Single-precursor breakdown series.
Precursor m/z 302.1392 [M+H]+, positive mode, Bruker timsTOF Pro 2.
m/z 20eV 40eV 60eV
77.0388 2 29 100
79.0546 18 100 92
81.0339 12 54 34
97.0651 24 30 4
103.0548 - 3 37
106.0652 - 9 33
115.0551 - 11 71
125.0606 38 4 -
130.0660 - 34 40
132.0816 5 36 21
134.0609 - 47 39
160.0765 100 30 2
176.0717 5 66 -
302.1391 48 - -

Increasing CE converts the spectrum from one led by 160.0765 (C10H10NO+) to one led by 77.0388 (C6H5+).
fragments	176.0717 C10H10NO2+, 160.0765 C10H10NO+, 134.0609 C8H8NO+, 132.0816 C9H10N+, 130.0660 C9H8N+, 125.0606 C7H9O2+, 115.0551 C9H7+, 106.0652 C7H8N+
formula	C17H19NO4
smiles	O=C(Nc1ccc(C2CC2C(=O)O)cc1)C1CC2CCC1O2
